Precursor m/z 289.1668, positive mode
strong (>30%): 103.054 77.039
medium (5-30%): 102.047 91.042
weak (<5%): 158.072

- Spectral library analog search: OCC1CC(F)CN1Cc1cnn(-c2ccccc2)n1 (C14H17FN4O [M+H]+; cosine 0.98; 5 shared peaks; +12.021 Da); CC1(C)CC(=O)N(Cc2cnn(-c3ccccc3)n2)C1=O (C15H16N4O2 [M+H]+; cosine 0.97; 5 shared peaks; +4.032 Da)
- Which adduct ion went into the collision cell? [M+H]+
- Anyone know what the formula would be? C15H20N4O2
- Peaks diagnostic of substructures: 77.039 = phenyl
- Structure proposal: COC1CC(CO)N(Cc2cnn(-c3ccccc3)n2)C1
- Name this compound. [(2S,4S)-4-methoxy-1-[(2-phenyl-2H-1,2,3-triazol-4-yl)methyl]pyrrolidin-2-yl]methanol
- Instrument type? Bruker timsTOF Pro 2
- CE: 60 eV
- Collision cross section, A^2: 169.3
